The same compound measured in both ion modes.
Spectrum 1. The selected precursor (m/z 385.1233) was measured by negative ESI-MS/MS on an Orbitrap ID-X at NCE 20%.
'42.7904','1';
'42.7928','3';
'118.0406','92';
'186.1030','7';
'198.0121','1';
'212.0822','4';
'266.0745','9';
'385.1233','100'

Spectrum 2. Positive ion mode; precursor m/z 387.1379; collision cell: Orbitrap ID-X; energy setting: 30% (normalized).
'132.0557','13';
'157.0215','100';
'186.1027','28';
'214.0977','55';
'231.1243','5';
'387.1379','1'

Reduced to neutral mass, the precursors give 386.1306 from 385.1233 as [M-H]-, 386.1306 from 387.1379 as [M+H]+.
{"formula": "C20H20ClFN4O", "fragments": "from the [M-H]- precursor, 212.0822 C12H10N3O-; 186.1030 C11H12N3-; 118.0406 C6H4N3-", "smiles": "CC(NC(=O)C1CCN(c2ccc(C#N)cn2)CC1)c1ccc(Cl)c(F)c1"}
